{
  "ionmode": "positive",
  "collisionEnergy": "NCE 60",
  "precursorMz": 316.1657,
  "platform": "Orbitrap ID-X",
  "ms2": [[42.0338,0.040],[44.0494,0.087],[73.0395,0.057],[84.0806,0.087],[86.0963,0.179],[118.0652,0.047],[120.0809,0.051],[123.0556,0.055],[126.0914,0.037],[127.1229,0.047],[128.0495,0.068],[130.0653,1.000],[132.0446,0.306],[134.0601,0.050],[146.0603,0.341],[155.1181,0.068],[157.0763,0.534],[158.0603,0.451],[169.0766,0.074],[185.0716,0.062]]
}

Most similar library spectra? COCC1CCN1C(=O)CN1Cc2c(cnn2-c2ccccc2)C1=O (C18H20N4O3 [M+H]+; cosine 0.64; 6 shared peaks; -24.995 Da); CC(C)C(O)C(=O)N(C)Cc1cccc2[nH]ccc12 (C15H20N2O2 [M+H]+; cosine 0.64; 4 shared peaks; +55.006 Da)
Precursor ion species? [M+H]+
What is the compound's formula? C17H21N3O3
What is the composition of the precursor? C17H22N3O3+
Assigned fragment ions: 158.0603 C10H8NO+, 157.0763 C10H9N2+, 146.0603 C9H8NO+, 132.0446 C8H6NO+, 130.0653 C9H8N+, 86.0963 C5H12N+, 84.0806 C5H10N+, 44.0494 C2H6N+
Molecule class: Indoles and derivatives / Pyrroloindoles
Proposed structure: CC(C)CC1NC(=O)C2CC3(O)c4ccccc4NC3N2C1=O
